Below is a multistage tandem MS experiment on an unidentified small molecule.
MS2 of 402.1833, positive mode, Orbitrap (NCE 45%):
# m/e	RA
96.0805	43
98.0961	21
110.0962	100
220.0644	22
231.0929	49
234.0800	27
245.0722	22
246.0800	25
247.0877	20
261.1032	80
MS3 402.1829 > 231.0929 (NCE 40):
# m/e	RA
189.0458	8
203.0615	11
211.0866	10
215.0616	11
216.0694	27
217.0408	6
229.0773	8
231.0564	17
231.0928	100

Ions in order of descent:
C21H25FN3O4+ -(C8H13NO3)-> C13H12FN2O+
1. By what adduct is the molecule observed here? [M+H]+
2. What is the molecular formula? C21H24FN3O4
3. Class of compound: Organoheterocyclic compounds > Quinolines and derivatives > Quinoline carboxylic acids
4. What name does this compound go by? Moxifloxacin
5. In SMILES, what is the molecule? COc1c(N2CC3CCCNC3C2)c(F)cc2c(=O)c(C(=O)O)cn(C3CC3)c12
